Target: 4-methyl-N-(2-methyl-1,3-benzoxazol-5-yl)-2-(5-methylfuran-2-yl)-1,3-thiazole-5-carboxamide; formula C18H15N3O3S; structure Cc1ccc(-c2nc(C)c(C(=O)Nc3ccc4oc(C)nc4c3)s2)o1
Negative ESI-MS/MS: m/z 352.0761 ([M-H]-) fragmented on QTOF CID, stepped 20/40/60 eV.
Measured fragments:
# intense
178.0328,352.0766,70.9968
# moderate
173.0353
Ion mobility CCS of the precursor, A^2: 193.4
